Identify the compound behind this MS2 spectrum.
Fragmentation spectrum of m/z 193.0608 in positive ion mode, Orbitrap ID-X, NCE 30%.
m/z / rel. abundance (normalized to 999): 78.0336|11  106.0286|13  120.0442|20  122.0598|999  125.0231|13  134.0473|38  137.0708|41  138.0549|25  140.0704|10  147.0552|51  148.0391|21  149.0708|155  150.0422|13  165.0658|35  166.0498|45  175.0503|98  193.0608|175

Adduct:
[M+H]+
State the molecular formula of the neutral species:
C9H8N2O3
Report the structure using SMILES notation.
c12ccc(OC)cn1ncc2C(=O)O
